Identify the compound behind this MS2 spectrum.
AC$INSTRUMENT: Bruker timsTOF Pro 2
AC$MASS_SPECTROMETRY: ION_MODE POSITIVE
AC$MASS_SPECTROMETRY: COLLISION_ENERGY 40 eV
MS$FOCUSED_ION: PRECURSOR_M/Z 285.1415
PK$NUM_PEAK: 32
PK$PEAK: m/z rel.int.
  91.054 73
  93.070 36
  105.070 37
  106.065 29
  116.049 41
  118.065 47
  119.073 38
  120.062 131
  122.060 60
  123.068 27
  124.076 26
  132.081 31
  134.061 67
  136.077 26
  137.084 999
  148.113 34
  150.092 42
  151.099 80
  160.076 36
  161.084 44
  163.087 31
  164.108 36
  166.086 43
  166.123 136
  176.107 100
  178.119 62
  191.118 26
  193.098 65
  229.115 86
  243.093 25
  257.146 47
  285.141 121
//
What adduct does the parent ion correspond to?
[M+H]+
Monoisotopic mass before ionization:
284.1336
Determine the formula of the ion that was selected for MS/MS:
C14H19F2N2O2+
Interpreted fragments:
229.115 C11H15F2N2O+; 137.084 C8H11NO+; 120.062 C5H8F2N+
What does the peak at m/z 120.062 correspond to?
C5H8F2N+
Loss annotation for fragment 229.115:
C3H4O
Formula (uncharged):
C14H18F2N2O2
RDBE:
6
Functional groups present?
amide; phenol; pyridine
Deduced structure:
CC(C)c1cc(C(=O)N(CC(F)F)C2CC2)cc(O)n1
